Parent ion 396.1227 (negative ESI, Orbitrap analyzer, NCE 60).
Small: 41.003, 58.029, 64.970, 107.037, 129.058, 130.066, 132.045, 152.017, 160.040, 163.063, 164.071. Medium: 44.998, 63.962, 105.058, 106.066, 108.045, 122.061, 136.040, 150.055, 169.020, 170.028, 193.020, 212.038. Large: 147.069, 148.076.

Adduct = [M+HCOO]-
Neutral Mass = 351.1253
Precursor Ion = C17H22N3O6S-
Formula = C16H21N3O4S
Smiles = CC(=O)Nc1cc(S(=O)(=O)N2CCN(C3CC3)C(=O)C2)ccc1C
